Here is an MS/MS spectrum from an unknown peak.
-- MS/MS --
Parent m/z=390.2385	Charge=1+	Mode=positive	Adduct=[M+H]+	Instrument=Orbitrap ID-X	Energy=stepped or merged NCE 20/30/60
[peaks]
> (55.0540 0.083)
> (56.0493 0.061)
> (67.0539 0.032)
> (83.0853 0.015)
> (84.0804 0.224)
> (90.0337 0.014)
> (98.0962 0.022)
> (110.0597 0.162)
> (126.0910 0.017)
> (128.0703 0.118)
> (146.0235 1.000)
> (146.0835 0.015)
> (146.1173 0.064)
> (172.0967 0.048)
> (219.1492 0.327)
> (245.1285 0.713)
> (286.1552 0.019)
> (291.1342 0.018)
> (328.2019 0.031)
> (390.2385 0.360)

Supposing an [M+H]+ ion, M works out to 390.2385 - 1.0073 = 389.2312 Da.
Of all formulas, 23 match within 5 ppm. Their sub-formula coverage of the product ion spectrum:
C11H29F2N9O4 +0.4 ppm, 53%
C21H31N3O4 -0.6 ppm, 100%
C12H33FN7O4P -0.9 ppm, 53%
C15H32N7O3P +2.1 ppm, 42%
C14H28FN9O3 +3.4 ppm, 42%
Selected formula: C21H31N3O4 (error -0.6 ppm, RDBE 8).
Given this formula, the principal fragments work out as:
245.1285 C14H17N2O2+, loss of C7H15NO2
219.1492 C13H19N2O+, loss of C8H13NO3
146.1173 C7H16NO2+, loss of C14H16N2O2
146.0235 C8H4NO2+, loss of C13H28N2O2
128.0703 C6H10NO2+, loss of C15H22N2O2
110.0597 C6H8NO+, loss of C15H24N2O3
84.0804 C5H10N+, loss of C16H22N2O4; tetrahydropyridinium (piperidine type)
56.0493 C3H6N+, loss of C18H26N2O4
55.0540 C4H7+, loss of C17H25N3O4
The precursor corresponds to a C21H31N3O4 species with structure O=C(Nc1ccc(C(=O)N2CCCCCC2)cc1)N1CCC(OCCO)CC1.
